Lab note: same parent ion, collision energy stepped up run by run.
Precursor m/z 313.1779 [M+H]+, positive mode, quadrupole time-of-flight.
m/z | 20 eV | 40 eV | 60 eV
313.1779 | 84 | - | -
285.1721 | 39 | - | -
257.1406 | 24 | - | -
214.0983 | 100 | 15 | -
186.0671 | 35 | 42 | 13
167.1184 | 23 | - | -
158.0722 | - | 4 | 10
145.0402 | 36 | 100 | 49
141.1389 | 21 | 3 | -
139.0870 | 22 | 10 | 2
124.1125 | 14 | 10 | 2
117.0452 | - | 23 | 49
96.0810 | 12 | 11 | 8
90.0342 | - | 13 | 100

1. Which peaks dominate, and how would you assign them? 167.1184 C9H15N2O+; 141.1389 C8H17N2+; 139.0870 C7H11N2O+; 124.1125 C8H14N+; 96.0810 C6H10N+; 90.0342 C6H4N+
2. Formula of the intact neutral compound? C16H20N6O
3. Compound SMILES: O=C(c1ccccc1-n1cnnn1)N1CCC(N2CCCC2)C1
